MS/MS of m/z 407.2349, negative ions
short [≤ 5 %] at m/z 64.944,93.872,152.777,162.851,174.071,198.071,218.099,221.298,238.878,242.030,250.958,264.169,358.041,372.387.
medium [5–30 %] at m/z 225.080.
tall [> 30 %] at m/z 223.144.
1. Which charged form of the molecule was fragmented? [M+HCOO]-
2. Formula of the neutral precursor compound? C21H31FN2O2
3. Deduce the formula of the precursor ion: C22H32FN2O4-
4. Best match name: 1-[2-(3-fluorophenyl)-2-methylpropyl]-3-{3-oxaspiro[5.5]undecan-9-yl}urea
5. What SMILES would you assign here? CC(C)(CNC(=O)NC1CCC2(CCOCC2)CC1)c1cccc(F)c1
6. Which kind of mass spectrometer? Bruker timsTOF Pro 2
7. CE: 40 eV
8. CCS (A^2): 205.4
